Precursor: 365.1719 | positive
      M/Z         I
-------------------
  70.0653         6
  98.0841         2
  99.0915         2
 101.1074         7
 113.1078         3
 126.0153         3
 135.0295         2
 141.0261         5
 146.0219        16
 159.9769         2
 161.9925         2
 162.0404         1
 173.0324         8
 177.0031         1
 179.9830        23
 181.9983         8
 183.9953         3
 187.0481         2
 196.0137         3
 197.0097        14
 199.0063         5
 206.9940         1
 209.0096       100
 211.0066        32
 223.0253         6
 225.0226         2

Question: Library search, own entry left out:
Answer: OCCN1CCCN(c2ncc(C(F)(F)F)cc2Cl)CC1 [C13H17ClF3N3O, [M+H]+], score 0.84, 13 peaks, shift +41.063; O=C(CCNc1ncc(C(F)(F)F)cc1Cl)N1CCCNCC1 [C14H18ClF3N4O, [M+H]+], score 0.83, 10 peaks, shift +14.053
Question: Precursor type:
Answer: [M+H]+
Question: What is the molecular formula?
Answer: C16H24ClF3N4
Question: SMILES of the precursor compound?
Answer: CC(C)C(CNc1ncc(C(F)(F)F)cc1Cl)N1CCN(C)CC1
Question: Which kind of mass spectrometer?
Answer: Bruker timsTOF Pro 2
Question: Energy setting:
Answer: 60 eV
Question: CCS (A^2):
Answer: 180.4
